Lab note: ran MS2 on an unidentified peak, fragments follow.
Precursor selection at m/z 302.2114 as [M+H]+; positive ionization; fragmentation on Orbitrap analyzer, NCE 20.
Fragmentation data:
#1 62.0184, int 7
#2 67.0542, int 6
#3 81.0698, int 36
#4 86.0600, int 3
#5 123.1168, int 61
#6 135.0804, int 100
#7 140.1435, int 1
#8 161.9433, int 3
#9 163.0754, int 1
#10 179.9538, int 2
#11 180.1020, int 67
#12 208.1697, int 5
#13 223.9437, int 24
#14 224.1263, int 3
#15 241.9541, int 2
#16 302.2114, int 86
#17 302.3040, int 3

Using [M+H]+, the arithmetic 302.2114 - 1.0073 gives 301.2041 Da for M.
Candidates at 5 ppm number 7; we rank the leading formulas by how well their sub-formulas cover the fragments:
C19H27NO2 -0.2 ppm, 87%
C12H24FN7O +4.9 ppm, 66%
C12H27N7S -2.5 ppm, 35%
C16H28FNO3 -4.0 ppm, 35%
The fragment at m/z 180.1020 argues against C12H24FN7O, since only C19H27NO2 gives a fit, namely C10H14NO2+.
The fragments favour C19H27NO2 (-0.2 ppm; RDBE 7).
Breaking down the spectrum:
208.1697 C13H22NO+, loss of C6H6O
180.1020 C10H14NO2+, loss of C9H14
135.0804 C9H11O+, loss of C10H17NO
123.1168 C9H15+, loss of C10H13NO2
81.0698 C6H9+, loss of C13H19NO2
67.0542 C5H7+, loss of C14H21NO2
Bond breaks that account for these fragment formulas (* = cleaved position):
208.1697 *C(CC)C(=O)NC(C)C1CC2CCC1C2
180.1020 *NC(=O)C(CC)Oc1ccccc1
135.0804 *C(CC)Oc1ccccc1
123.1168 *C(C)C1CC2CCC1C2
What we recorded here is N-(1-bicyclo[2.2.1]hept-2-ylethyl)-2-phenoxybutanamide, with formula C19H27NO2 and SMILES CCC(Oc1ccccc1)C(=O)NC(C)C1CC2CCC1C2.
